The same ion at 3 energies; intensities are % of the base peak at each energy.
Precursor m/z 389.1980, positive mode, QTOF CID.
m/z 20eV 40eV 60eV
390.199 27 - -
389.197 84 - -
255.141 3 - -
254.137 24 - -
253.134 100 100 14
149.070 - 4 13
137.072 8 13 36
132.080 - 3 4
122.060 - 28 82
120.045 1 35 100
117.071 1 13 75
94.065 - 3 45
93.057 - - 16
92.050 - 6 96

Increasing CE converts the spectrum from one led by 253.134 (C16H17N2O+) to one led by 120.045 (C7H6NO+).
Question: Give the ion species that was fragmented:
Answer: [M+H]+
Question: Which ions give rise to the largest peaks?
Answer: 253.134 C16H17N2O+, 149.070 C8H9N2O+, 137.072 C7H9N2O+, 122.060 C7H8NO+, 120.045 C7H6NO+, 117.071 C9H9+, 94.065 C6H8N+, 92.050 C6H6N+
Question: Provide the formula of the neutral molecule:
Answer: C23H24N4O2
Question: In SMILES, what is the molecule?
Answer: Cc1ccc(C(=O)NCc2ccc(C(C)NC(=O)c3ccc(C)nc3)cc2)cn1
